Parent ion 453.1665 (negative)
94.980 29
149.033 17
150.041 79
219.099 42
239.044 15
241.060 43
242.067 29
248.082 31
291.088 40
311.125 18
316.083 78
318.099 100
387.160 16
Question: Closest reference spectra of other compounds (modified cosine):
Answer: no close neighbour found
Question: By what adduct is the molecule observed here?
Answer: [M-H]-
Question: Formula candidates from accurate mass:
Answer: C17H31F5N2O2S2 (-2.1 ppm), C25H22N6O3 (-3.4 ppm), C11H32Cl2N10O3S (-4.2 ppm); 122 CHNOPSFCl formulas within 5 ppm
Question: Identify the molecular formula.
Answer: C25H22N6O3
Question: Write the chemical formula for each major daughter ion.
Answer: 318.099 C17H12N5O2-; 316.083 C17H10N5O2-; 242.067 C11H8N5O2-; 219.099 C9H11N6O-; 150.041 C5H4N5O-
Question: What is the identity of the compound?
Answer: Tirabrutinib
Question: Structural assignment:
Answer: CC#CC(=O)N1CCC(n2c(=O)n(-c3ccc(Oc4ccccc4)cc3)c3c(N)ncnc32)C1
Question: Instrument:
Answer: Orbitrap ID-X
Question: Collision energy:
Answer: 60% (normalized)
